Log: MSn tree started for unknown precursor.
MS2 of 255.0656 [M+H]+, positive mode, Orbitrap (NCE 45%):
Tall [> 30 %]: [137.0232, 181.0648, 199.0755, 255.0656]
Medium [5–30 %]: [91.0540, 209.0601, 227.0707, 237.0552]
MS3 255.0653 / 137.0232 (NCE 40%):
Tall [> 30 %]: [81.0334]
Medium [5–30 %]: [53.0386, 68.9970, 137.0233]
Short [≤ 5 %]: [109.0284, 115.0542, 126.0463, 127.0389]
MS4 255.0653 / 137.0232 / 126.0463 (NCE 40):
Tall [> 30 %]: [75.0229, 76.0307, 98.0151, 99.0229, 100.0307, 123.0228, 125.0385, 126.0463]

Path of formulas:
C15H11O4+, minus C8H6O gives C7H5O3+
formula	C15H10O4
class	Phenylpropanoids and polyketides / Aurone flavonoids
smiles	O=C1C(=Cc2ccc(O)cc2)Oc2cc(O)ccc21
name	Hispidol
